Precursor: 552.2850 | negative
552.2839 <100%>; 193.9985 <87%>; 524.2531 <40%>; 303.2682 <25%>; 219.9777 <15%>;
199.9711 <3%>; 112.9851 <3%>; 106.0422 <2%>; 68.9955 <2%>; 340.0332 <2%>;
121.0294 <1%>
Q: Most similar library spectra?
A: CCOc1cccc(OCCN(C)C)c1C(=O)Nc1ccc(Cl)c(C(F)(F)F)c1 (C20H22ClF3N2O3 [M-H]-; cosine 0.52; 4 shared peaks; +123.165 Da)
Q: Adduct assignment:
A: [M-H]-
Q: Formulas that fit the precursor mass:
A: C19H46ClFN7O6P (+0.5 ppm), C23H47ClF3N3O4S (-0.9 ppm), C31H43ClF3NO2 (-2.1 ppm), C27H49Cl2NO6 (-2.6 ppm); 123 CHNOPSFCl formulas within 5 ppm
Q: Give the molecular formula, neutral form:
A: C31H43ClF3NO2
Q: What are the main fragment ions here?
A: 524.2531 C29H38ClF3NO2-; 303.2682 C21H35O-; 193.9985 C7H4ClF3N-
Q: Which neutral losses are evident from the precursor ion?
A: C2H4 (ethylene) to 524.2531
Q: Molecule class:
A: Benzenoids > Benzene and substituted derivatives > Anilides
Q: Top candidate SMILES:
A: CCCCCCCCCCCCCCCc1cccc(OCC)c1C(=O)Nc1ccc(Cl)c(C(F)(F)F)c1
Q: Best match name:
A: CTPB
Q: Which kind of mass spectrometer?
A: Orbitrap ID-X
Q: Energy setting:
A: NCE 20/45/60 merged
